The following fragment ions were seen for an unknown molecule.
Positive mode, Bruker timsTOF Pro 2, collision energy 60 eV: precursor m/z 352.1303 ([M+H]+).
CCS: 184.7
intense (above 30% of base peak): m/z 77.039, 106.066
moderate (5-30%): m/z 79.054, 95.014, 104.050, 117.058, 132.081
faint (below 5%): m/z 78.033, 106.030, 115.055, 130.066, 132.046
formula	C19H17N3O4
smiles	CN(C(=O)c1cc(-c2ccco2)on1)C1CCN(c2ccccc2)C1=O
